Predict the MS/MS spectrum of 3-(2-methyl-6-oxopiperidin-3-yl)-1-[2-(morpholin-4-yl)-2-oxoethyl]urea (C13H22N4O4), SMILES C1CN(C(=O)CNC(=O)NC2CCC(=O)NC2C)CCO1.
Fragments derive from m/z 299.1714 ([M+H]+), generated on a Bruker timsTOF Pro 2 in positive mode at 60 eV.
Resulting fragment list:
strong (>30%): 88.076 [C4H10NO+]
medium (5-30%): 94.066 [C6H8N+] 112.073 128.071 [C6H10NO2+]
Collision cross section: 148.9
